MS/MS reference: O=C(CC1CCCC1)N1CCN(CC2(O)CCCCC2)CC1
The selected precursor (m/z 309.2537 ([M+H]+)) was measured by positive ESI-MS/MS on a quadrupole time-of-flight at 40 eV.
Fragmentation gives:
strong (>30%): 180.1390 [C11H18NO+] 181.1706 [C11H21N2+]
medium (5-30%): 83.0864 [C6H11+] 87.0924 [C4H11N2+] 95.0861 [C7H11+] 99.0923 [C5H11N2+] 110.0973 [C7H12N+] 138.1283 [C9H16N+] 248.2020 [C16H26NO+] 291.2445 [C18H31N2O+]
weak (<5%): 85.0772 [C4H9N2+] 112.0768 [C6H10NO+] 136.1126 [C9H14N+] 154.1230 [C9H16NO+] 179.1551 [C11H19N2+] 199.1813 [C11H23N2O+] 209.1652 [C12H21N2O+]
Ion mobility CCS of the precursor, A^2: 184.2
